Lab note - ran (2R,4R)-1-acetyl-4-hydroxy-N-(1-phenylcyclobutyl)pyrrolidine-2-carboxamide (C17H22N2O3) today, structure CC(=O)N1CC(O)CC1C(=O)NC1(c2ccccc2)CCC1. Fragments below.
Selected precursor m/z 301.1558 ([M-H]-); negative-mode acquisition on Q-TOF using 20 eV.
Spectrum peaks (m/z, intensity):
(301.156,999)[C17H21N2O3-] (273.124,870)[C15H17N2O3-] (259.145,543)[C15H19N2O2-] (231.114,384)[C13H15N2O2-]
